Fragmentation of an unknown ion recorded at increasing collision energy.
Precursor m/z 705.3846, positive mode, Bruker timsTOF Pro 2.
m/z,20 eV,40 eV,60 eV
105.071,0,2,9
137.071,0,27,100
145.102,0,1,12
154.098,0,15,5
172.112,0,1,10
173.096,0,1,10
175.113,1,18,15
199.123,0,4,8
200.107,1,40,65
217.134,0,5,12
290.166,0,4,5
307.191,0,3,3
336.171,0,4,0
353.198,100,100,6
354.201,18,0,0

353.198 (C20H25N4O2+) rules the low-energy spectrum, and 137.071 (C7H9N2O+) rules the high-energy one.
So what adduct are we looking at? [2M+H]+. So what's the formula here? C20H24N4O2. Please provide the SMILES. Cc1ccc(C2(c3noc(-c4cc(C(C)C)[nH]n4)n3)CCOCC2)cc1.
